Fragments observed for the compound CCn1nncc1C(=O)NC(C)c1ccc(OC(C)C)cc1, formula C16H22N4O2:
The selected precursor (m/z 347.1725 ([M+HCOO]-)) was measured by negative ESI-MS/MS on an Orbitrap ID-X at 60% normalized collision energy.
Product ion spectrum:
Intense at m/z 44.9977,68.0500.
Moderate at m/z 40.0188,61.9878.
